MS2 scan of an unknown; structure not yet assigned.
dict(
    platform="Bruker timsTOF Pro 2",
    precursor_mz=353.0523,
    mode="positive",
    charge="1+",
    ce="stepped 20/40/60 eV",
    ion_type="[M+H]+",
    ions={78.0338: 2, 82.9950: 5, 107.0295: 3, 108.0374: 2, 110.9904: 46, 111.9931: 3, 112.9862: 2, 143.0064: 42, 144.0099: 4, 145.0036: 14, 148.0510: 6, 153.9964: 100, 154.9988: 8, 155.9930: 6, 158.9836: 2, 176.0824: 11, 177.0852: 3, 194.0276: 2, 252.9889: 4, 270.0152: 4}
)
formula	C16H14ClFN2O2S
smiles	C(N)(=O)c1ccc(C(=O)N(Cc2c(F)cccc2Cl)C2CC2)s1
